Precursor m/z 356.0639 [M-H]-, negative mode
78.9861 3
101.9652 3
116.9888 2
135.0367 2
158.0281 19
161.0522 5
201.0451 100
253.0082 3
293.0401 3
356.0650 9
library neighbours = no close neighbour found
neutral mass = 357.0707
candidate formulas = C8H16F4N3O6P (-0.3 ppm), C13H13F2N5O3S (+1.3 ppm), C14H6F3N9 (+3.8 ppm), C13H16N3O7P (-3.9 ppm), C18H13ClFN3O2 (+8.8 ppm); 119 CHNOPSFCl formulas within 10 ppm
formula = C13H13F2N5O3S
smiles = O=C(CS(=O)(=O)Cc1nnnn1C1CC1)Nc1ccc(F)cc1F
instrument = Bruker timsTOF Pro 2
collision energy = 20/40/60 eV combined
ccs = 170.2
